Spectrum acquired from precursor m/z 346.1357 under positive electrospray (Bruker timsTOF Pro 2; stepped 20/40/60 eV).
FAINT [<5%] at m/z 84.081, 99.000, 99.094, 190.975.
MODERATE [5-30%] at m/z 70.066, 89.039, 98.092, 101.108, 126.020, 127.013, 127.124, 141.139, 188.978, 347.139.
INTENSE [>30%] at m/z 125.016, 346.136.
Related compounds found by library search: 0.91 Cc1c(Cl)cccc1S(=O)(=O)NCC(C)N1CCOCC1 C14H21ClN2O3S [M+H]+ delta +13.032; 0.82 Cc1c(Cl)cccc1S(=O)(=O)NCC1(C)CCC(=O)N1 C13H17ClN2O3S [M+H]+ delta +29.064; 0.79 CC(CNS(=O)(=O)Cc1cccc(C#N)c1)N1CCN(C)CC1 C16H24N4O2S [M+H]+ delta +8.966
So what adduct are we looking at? [M+H]+
Formula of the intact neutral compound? C15H24ClN3O2S
Tentative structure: Cc1cc(Cl)ccc1S(=O)(=O)NCC(C)N1CCN(C)CC1
Library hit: 4-chloro-2-methyl-N-[2-(4-methylpiperazin-1-yl)propyl]benzene-1-sulfonamide
